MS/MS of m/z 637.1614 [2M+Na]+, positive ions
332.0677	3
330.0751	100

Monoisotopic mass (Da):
307.0854
Formula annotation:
C13H16F3NO2S
MS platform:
Bruker timsTOF Pro 2
Which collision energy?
20/40/60 eV combined
Collision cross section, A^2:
242.8
